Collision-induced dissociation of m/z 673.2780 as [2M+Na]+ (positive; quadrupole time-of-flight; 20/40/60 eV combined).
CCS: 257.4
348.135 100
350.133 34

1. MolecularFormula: C17H24ClNO3
